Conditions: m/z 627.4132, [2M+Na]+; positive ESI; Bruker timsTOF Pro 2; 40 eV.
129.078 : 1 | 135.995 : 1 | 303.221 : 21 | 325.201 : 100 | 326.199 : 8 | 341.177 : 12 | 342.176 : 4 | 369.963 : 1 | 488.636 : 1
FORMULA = C17H26N4O
PRECURSOR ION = C34H52N8NaO2+
SMILES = N(C)(CCC1CCN(c2ccncc2)CC1)C1CCNC1=O
